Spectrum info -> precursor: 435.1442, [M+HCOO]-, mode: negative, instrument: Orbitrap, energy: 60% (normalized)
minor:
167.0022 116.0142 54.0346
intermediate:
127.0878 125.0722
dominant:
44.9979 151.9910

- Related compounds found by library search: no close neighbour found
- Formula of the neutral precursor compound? C19H23ClN4O3
- Formula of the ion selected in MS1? C20H24ClN4O5-
- Output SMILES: CN(CC(=O)NC1CC1)C(=O)C1CCN(c2noc3ccc(Cl)cc23)CC1
